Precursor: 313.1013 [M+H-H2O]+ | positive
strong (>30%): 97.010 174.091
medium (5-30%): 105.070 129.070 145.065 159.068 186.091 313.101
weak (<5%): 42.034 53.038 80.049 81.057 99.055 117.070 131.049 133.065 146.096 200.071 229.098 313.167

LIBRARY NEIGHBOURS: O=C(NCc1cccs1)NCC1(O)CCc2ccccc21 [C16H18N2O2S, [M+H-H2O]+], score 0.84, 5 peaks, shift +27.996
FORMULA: C17H18N2O3S
FRAGMENTS: 174.091 C11H12NO+, 159.068 C10H9NO+, 145.065 C10H9O+, 129.070 C10H9+, 97.010 C5H5S+
GROUPS: alcohol, urea, benzene ring, furan, thiophene
SMILES: CC(O)(CNC(=O)NCc1cccs1)c1cc2ccccc2o1
INSTRUMENT: Orbitrap ID-X
COLLISION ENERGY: NCE 15/20/60 merged
